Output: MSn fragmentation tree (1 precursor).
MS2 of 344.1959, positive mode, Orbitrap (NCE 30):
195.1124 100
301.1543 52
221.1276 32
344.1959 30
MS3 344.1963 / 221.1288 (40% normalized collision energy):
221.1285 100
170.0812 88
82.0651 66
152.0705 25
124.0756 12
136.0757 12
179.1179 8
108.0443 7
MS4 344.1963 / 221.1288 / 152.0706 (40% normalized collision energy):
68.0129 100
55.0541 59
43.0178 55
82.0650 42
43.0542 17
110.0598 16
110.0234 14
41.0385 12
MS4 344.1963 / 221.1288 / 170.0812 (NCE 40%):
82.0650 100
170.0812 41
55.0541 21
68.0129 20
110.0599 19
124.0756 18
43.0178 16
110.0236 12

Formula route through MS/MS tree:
C19H26N3O3+, minus C7H9NO gives C12H17N2O2+, minus C4H7N gives C8H10NO2+
{"adduct": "[M+H]+", "formula": "C19H25N3O3", "name": "1-(2-METHOXYPHENYL)-4-[5-METHYL-2-(PROPAN-2-YL)-1,3-OXAZOLE-4-CARBONYL]PIPERAZINE", "smiles": "COc1ccccc1N1CCN(C(=O)c2nc(C(C)C)oc2C)CC1"}
